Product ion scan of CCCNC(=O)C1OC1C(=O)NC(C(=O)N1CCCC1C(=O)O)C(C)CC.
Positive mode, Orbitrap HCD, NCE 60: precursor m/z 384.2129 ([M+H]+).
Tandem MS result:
major: 70.065 [C4H8N+]	116.070 [C5H10NO2+]. moderate: 86.096 [C5H12N+]	69.070 [C5H9+]	130.086 [C6H12NO2+]. minor: 71.012 [C3H3O2+]	60.080 [C3H10N+].
